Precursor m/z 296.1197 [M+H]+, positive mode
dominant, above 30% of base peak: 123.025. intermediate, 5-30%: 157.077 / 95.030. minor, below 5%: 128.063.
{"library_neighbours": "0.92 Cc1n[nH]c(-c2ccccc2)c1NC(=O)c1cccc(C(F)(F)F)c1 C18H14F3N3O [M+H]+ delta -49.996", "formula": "C17H14FN3O", "fragments": "123.025 C7H4FO+, 95.030 C6H4F+", "rdbe": "12", "name": "2-fluoro-N-(3-methyl-5-phenyl-1H-pyrazol-4-yl)benzamide", "smiles": "Cc1n[nH]c(-c2ccccc2)c1NC(=O)c1ccccc1F", "instrument": "Bruker timsTOF Pro 2", "collision_energy": "40 eV", "ccs": "170.9"}
